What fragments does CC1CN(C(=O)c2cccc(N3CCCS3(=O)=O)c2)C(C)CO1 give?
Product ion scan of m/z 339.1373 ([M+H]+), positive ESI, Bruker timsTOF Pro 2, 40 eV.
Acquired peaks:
peak_mz = 224.038 i = 999 annotation = C10H10NO3S+;
peak_mz = 196.043 i = 221 annotation = C9H10NO2S+;
peak_mz = 104.050 i = 181 annotation = C7H6N+;
peak_mz = 132.081 i = 73 annotation = C9H10N+;
peak_mz = 226.036 i = 68;
peak_mz = 117.058 i = 67 annotation = C8H7N+;
peak_mz = 105.070 i = 63;
peak_mz = 132.045 i = 55 annotation = C8H6NO+;
peak_mz = 147.068 i = 39 annotation = C9H9NO+;
peak_mz = 146.060 i = 33 annotation = C9H8NO+;
peak_mz = 131.072 i = 33;
peak_mz = 120.045 i = 30 annotation = C7H6NO+;
peak_mz = 121.052 i = 26 annotation = C7H7NO+;
peak_mz = 148.075 i = 22 annotation = C9H10NO+
